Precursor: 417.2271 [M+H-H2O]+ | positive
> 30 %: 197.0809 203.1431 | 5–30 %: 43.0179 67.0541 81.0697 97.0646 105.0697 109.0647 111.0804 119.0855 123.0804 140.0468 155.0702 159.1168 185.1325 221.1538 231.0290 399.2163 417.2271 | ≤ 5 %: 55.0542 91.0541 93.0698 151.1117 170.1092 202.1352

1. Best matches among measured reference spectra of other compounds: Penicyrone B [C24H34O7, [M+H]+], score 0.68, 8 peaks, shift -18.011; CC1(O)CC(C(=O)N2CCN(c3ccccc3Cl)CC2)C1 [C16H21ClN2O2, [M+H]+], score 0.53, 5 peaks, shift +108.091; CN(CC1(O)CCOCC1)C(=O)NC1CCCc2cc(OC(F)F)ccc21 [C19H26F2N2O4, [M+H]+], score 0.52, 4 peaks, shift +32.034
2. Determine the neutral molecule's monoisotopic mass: 434.2305
3. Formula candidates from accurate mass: C24H34O7 (-0.2 ppm), C12H35ClN10O3S (+0.2 ppm), C19H35ClN4O5 (+1.8 ppm); 53 CHNOPSFCl formulas within 5 ppm
4. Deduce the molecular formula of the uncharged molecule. C24H34O7
5. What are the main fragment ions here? 221.1538 C14H21O2+; 203.1431 C14H19O+; 197.0809 C10H13O4+; 155.0702 C8H11O3+; 111.0804 C7H11O+
6. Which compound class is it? Fatty alcohols
7. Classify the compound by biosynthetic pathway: Polyketides > Linear polyketides
8. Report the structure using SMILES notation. c1(C)c(C(C)(O)C(O)C(C)=CC(C)=CC2(C)OC(C)C3(C)OC23)oc(=O)c(C)c1OC
9. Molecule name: Verrucosidinol
10. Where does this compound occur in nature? Penicillium aurantiogriseum
11. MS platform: Orbitrap ID-X, MSn scans merged into one pseudo-MS2
12. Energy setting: stepped or merged NCE 15/20/40/60
